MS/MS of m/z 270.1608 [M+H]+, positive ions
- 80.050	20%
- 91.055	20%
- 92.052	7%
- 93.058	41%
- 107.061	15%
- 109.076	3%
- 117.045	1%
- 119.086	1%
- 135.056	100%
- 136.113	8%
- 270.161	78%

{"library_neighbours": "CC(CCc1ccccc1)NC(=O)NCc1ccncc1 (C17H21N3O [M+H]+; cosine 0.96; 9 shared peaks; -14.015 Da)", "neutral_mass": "269.1528", "formula": "C16H19N3O", "diagnostic_ions": "91.055 = benzyl/tropylium", "smiles": "C(NC(=O)NCCCc1ccccc1)c1ccncc1", "instrument": "Bruker timsTOF Pro 2", "collision_energy": "stepped 20/40/60 eV", "ccs": "168.9"}
